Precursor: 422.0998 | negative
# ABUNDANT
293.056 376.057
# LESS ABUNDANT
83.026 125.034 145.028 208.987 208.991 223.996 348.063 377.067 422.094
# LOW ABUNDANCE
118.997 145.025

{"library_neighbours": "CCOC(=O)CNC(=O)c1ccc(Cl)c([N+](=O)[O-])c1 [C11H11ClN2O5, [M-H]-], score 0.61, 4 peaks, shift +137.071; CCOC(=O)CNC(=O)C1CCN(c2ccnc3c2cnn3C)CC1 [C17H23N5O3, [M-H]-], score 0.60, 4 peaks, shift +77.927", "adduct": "[M-H]-", "neutral_mass": "423.1076", "formula": "C16H20F3N3O5S", "groups": "amide, sulfonamide, carbamate, benzene ring, piperazine, trifluoromethyl", "smiles": "CCOC(=O)NCC(=O)N1CCN(S(=O)(=O)c2cccc(C(F)(F)F)c2)CC1", "name": "ethyl N-(2-oxo-2-{4-[3-(trifluoromethyl)benzenesulfonyl]piperazin-1-yl}ethyl)carbamate", "instrument": "Bruker timsTOF Pro 2", "collision_energy": "stepped 20/40/60 eV", "ccs": "187.7"}
